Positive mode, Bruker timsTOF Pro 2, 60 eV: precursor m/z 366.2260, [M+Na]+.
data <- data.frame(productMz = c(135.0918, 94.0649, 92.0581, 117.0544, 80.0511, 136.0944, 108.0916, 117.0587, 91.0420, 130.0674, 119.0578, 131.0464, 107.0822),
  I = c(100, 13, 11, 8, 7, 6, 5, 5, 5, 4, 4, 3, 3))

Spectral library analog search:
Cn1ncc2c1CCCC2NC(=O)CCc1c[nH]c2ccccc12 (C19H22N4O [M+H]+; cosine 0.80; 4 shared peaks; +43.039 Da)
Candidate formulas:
C19H37NS2 (+0.1 ppm), C19H29N5O (-1.3 ppm), C16H30FN5O2 (-4.6 ppm), C18H34ClN3O (-6.6 ppm), C11H30FN7O4 (+7.1 ppm); 13 CHNOPSFCl formulas within 10 ppm
What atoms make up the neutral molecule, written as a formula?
C19H29N5O
Deduced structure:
CC(C)c1cc(C(=O)NC2CCCc3c2cnn3C)nn1C(C)(C)C
